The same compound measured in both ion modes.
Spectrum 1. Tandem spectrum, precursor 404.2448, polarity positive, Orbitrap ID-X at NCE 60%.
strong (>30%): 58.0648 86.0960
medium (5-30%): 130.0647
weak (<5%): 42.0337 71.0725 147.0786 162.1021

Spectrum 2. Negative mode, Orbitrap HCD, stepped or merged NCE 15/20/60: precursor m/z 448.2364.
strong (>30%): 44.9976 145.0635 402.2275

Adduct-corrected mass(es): 403.2375 from 404.2448 as [M+H]+, 403.2382 from 448.2364 as [M+HCOO]-.
Formula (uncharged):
C24H29N5O
Annotate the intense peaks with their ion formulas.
from the [M+H]+ precursor, 130.0647 C9H8N+, 86.0960 C5H12N+, 58.0648 C3H8N+
Common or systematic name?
N-{1-[3-(dimethylamino)propyl]-2-methyl-1H-benzimidazol-5-yl}-3-(1H-indol-3-yl)propanamide
Resolved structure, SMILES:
Cc1nc2cc(NC(=O)CCc3c[nH]c4ccccc34)ccc2n1CCCN(C)C
